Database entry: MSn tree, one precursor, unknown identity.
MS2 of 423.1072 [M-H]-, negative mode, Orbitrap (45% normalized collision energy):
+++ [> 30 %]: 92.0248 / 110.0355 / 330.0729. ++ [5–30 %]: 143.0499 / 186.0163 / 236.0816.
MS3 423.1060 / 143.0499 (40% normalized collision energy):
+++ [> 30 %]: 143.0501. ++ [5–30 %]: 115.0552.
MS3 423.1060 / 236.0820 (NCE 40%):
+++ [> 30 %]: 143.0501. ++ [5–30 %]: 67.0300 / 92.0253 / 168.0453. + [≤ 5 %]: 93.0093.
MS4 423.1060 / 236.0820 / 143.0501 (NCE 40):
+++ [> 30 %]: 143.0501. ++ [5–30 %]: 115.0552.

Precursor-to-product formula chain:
C22H14F3N4O2-, minus C12H7F3N4O gives C10H7O-
C22H14F3N4O2-, minus C8H4F3NO gives C14H10N3O-, minus C4H3N3 gives C10H7O-
1. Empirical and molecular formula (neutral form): C22H15F3N4O2
2. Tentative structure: c1(C(=O)Nc2cccc(C(F)(F)F)c2)cccc2cc(Oc3ccnc(N)n3)ccc12
